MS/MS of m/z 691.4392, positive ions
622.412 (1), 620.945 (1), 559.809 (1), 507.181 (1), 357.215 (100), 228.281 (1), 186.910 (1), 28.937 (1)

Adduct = [2M+Na]+
Neutral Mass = 334.2256
Formula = C19H30N2O3
Instrument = Bruker timsTOF Pro 2
Collision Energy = 40 eV
Ccs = 267.4
